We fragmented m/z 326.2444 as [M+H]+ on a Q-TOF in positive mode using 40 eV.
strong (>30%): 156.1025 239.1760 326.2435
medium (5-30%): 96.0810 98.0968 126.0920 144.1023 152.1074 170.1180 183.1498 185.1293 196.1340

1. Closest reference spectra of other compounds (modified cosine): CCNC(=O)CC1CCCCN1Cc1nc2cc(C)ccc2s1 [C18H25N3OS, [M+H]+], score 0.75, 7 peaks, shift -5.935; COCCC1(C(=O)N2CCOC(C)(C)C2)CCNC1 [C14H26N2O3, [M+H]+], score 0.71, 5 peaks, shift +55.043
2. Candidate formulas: C10H31N9OS (-0.3 ppm), C17H31N3O3 (+1.8 ppm), C15H33F2N3S (+2.5 ppm), C15H28FN7 (-5.8 ppm), C10H28FN9O2 (+6.5 ppm); 12 CHNOPSFCl formulas within 10 ppm
3. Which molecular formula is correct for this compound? C17H31N3O3
4. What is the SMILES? CNCC1CCCN(C(=O)C2CCC(CN3CCOCC3)O2)C1
